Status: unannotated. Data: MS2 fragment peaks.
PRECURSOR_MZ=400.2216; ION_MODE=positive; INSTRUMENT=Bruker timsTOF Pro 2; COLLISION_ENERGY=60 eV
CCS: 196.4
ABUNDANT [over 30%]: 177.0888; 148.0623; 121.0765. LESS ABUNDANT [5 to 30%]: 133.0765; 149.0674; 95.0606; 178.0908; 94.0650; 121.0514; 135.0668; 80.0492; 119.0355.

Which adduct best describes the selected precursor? [M+H]+
What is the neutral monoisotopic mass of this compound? 399.2131
PRECURSOR_FORMULA: C18H26N9O2+
Interpreted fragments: 177.0888 C7H9N6+; 148.0623 C6H6N5+; 133.0765 C8H9N2+; 121.0765 C7H9N2+; 95.0606 C5H7N2+
Determine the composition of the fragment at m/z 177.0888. C7H9N6+
Which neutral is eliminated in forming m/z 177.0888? C11H17N3O2
Which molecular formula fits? C18H25N9O2
Hydrogen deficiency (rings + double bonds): 11
Which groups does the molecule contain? lactam, methoxy, aniline nitrogen, pyrazole, pyrimidine
Tentative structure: COCCN1C(=O)CC(CNc2nc(N)nc3c2cnn3C)C1c1cnn(C)c1
